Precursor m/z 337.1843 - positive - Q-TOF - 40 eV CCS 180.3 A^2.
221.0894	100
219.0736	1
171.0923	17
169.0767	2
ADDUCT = [M+H]+
CANDIDATE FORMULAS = C16H29FO4S (-0.1 ppm), C17H22F2N4O (+2.5 ppm), C11H24N6O6 (+3.8 ppm), C17H25FN4S (-4.1 ppm), C11H25ClN8O2 (-5.6 ppm); 30 CHNOPSFCl formulas within 10 ppm
FORMULA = C17H22F2N4O
FRAGMENTS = 221.0894 C12H11F2N2+
GROUPS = urea, benzene ring, imidazole
SMILES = CC(C)N(C)C(=O)NC(Cc1nccn1C(F)F)c1ccccc1
